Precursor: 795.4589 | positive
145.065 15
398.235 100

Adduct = [2M+H]+
Formula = C22H28FN5O
Precursor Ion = C44H57F2N10O2+
Fragments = 398.235 C22H29FN5O+
Smiles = CN(CC1CC(F)CN1c1ccnc(N(C)C)n1)C(=O)c1ccc2c(c1)CCC2
Instrument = Bruker timsTOF Pro 2
Collision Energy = stepped 20/40/60 eV
Ccs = 283.7
